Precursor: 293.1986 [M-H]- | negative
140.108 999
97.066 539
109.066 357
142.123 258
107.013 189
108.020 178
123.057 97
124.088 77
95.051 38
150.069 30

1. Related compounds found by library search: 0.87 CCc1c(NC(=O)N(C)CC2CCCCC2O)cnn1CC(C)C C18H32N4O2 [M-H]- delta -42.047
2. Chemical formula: C15H26N4O2
3. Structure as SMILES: CCCn1cc(NC(=O)N(C)CC2CCCCC2O)cn1
4. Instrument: Bruker timsTOF Pro 2
5. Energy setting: 40 eV
6. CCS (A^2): 179.7
